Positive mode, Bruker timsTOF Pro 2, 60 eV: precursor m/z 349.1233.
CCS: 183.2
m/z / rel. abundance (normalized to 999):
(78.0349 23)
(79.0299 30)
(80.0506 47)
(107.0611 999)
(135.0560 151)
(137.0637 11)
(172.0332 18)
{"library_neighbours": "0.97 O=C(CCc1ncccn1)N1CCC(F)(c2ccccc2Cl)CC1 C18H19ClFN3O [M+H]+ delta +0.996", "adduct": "[M+H]+", "neutral_mass": "348.1153", "formula": "C17H18ClFN4O", "precursor_ion": "C17H19ClFN4O+", "smiles": "O=C(CCc1ncccn1)N1CCN(c2ccc(F)cc2Cl)CC1"}
